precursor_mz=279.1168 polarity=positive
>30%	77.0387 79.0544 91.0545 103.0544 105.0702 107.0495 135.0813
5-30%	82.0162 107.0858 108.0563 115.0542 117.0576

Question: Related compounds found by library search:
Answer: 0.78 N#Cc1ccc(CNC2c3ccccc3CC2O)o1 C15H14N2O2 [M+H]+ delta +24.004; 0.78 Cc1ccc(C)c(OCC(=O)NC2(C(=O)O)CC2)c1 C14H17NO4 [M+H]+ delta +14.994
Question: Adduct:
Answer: [M+H]+
Question: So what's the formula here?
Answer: C14H18N2O2S
Question: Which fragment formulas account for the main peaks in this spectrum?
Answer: 135.0813 C9H11O+, 107.0495 C7H7O+, 105.0702 C8H9+, 103.0544 C8H7+, 91.0545 C7H7+, 82.0162 C3H2N2O+, 79.0544 C6H7+, 77.0387 C6H5+
Question: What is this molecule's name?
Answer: 2-[(2,5-dimethylphenoxy)methyl]-5-(propylsulfanyl)-1,3,4-oxadiazole
Question: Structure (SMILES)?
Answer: CCCSc1nnc(COc2cc(C)ccc2C)o1
Question: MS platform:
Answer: Bruker timsTOF Pro 2
Question: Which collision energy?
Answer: 60 eV
Question: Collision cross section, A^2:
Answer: 166.0
